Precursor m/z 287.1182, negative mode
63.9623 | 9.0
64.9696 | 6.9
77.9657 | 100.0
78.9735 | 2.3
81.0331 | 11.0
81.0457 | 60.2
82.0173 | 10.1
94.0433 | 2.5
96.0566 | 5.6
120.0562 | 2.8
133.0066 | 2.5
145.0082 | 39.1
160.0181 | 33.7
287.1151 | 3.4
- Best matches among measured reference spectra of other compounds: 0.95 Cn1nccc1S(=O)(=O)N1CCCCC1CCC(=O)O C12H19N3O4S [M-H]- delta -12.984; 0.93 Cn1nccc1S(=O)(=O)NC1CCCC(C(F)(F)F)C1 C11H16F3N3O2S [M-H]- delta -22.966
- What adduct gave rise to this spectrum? [M-H]-
- Give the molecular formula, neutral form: C11H20N4O3S
- Functional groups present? secondary amine, sulfonamide, morpholine, pyrazole
- Annotated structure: Cn1nccc1S(=O)(=O)NCC1CNCC(C)(C)O1
- MS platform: Bruker timsTOF Pro 2
- Energy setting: 60 eV
- Collision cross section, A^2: 167.9
